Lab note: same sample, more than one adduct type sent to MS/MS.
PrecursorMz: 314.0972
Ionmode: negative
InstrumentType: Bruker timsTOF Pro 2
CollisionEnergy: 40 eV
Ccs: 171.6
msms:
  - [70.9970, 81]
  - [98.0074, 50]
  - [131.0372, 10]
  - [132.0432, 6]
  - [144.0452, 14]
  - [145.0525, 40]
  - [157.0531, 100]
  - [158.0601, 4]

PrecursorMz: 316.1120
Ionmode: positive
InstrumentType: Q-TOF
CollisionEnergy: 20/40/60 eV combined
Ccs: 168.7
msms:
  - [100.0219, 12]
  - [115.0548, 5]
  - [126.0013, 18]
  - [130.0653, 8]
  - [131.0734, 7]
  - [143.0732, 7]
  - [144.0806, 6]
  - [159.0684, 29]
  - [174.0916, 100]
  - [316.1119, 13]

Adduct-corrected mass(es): 315.1045 from 314.0972 as [M-H]-; 315.1047 from 316.1120 as [M+H]+.
FORMULA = C16H17N3O2S
FRAGMENTS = from the [M-H]- precursor, 157.0531 C10H7NO-, 145.0525 C9H7NO-, 144.0452 C9H6NO-, 131.0372 C8H5NO-, 98.0074 C4H4NS-
SMILES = COc1cccc2[nH]cc(CCNC(=O)c3scnc3C)c12
